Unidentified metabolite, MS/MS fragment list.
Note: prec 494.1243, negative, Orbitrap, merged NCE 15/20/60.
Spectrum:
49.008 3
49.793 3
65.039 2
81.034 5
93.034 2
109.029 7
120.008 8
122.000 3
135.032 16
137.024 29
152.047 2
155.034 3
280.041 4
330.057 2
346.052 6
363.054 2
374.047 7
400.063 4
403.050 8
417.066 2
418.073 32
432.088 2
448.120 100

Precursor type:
[M+HCOO]-
Determine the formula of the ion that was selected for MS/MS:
C26H21FNO8-
What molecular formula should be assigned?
C25H20FNO6
RDB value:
16
Detected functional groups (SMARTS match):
amide; methoxy; benzene ring; aryl fluoride
Please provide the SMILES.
COc1cc(C(=O)Nc2ccc3oc(-c4ccccc4F)cc(=O)c3c2)cc(OC)c1OC
